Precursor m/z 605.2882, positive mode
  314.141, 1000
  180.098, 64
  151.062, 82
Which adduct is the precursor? [2M+Na]+. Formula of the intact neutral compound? C13H25NO4S. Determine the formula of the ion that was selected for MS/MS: C26H50N2NaO8S2+. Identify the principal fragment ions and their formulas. 314.141 C13H25NNaO4S+, 180.098 C8H15NNaO2+. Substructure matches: amide, sulfone. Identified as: 2-(2,2-dimethylpropanesulfonyl)-N-[(oxolan-2-yl)methyl]propanamide. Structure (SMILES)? CC(C(=O)NCC1CCCO1)S(=O)(=O)CC(C)(C)C. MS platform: Bruker timsTOF Pro 2. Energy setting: stepped 20/40/60 eV. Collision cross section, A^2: 237.5.
